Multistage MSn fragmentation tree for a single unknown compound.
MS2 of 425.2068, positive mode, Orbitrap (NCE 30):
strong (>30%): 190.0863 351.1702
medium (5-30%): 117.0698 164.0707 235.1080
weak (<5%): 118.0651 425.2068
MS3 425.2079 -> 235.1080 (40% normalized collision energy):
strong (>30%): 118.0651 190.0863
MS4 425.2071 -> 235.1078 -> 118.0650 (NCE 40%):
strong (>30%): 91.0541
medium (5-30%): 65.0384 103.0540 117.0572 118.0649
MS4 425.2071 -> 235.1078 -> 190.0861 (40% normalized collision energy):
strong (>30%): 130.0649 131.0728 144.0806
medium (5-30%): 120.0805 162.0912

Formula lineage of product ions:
C24H29N2O5+ -(C12H14O2)-> C12H15N2O3+ -(C4H7NO3)-> C8H8N+
C24H29N2O5+ -(C12H14O2)-> C12H15N2O3+ -(CH3NO)-> C11H12NO2+
{"adduct": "[M+H]+", "formula": "C24H28N2O5", "class": "Amino acids, peptides, and analogues", "name": "benazepril", "smiles": "CCOC(=O)C(CCc1ccccc1)NC1CCc2ccccc2N(CC(=O)O)C1=O"}
